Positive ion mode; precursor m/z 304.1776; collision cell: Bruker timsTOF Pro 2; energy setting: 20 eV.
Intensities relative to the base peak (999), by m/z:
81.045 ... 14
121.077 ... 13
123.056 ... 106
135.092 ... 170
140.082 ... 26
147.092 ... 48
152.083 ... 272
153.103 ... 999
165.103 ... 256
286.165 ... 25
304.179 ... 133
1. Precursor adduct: [M+H]+
2. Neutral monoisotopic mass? 303.1695
3. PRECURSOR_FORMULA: C15H22N5O2+
4. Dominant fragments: 165.103 C9H13N2O+; 153.103 C8H13N2O+; 152.083 C7H10N3O+
5. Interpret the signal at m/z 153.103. C8H13N2O+
6. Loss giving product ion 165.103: C6H9N3O
7. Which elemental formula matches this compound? C15H21N5O2
8. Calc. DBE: 8
9. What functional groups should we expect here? amide, pyrazole
10. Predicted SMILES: Cc1cc(C(=O)NCC2CCCOC2c2ccn[nH]2)n(C)n1
